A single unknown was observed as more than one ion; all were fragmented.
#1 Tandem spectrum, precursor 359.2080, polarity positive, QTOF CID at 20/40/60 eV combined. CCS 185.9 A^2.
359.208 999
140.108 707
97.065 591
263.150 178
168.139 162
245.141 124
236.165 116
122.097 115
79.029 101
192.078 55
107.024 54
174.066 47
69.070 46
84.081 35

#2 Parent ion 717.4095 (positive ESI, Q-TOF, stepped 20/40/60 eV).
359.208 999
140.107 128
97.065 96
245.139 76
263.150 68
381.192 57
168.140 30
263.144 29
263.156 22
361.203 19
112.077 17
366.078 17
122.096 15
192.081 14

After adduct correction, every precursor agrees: 358.2007 from 359.2080 as [M+H]+; 358.2011 from 717.4095 as [2M+H]+.
Formula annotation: C19H26N4O3. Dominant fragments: from the [M+H]+ precursor, 263.150 C13H19N4O2+; 245.141 C13H17N4O+; 168.139 C10H18NO+; 140.108 C8H14NO+; 97.065 C6H9O+. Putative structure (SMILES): CC1(C)CN(C(=O)C2CC2(C)C)CC2(CN(C(=O)c3cnccn3)C2)O1.
